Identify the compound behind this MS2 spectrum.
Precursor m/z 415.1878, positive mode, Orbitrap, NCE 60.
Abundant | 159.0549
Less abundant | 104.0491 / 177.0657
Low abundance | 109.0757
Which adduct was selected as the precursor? [M+H]+. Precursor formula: C23H23N6O2+. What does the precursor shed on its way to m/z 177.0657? C14H14N4. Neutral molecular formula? C23H22N6O2. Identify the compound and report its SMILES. Cc1cc(NC(=O)c2nn(C)c3ccccc23)ccc1NC(=O)c1cnc2n1CCC2.
